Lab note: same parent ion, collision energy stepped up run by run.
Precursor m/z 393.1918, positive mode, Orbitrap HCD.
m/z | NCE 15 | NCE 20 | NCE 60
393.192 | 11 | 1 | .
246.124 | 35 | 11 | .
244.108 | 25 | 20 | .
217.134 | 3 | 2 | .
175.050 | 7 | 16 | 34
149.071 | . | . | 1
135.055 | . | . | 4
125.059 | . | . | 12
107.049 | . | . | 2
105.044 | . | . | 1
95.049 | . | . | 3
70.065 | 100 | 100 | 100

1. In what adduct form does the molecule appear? [M+H]+
2. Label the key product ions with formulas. 246.124 C13H16N3O2+; 244.108 C13H14N3O2+; 175.050 C9H7N2O2+; 70.065 C4H8N+
3. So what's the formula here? C22H24N4O3
4. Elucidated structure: COc1cccc(-c2noc(C3CCCN3C(=O)Nc3cc(C)cc(C)c3)n2)c1
5. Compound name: N-(3,5-dimethylphenyl)-2-[3-(3-methoxyphenyl)-1,2,4-oxadiazol-5-yl]pyrrolidine-1-carboxamide
